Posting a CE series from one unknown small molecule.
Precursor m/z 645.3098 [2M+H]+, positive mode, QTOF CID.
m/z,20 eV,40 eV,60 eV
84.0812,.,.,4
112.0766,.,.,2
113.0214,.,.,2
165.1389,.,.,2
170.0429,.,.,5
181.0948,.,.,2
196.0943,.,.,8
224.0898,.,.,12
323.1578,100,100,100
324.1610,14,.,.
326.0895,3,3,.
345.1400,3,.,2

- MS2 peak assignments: 323.1578 C14H22F3N2O3+, 224.0898 C9H13F3NO2+
- From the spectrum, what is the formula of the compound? C14H21F3N2O3
- Translate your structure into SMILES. FC(F)(F)COCC(=O)N1CCCC(N2CCCCC2=O)C1
- Annotated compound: 1'-[2-(2,2,2-trifluoroethoxy)acetyl]-[1,3'-bipiperidin]-2-one
